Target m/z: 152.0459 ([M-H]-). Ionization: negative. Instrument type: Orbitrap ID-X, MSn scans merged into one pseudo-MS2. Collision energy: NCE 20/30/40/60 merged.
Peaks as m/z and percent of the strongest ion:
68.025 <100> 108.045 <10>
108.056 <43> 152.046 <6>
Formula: C6H7N3O2
Fragments: 108.056 C5H6N3-, 68.025 C2H2N3-
Neutral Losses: CO2 (carbon dioxide) to 108.056
Groups: carboxylic acid
Smiles: O=C(O)C1(n2nccn2)CC1
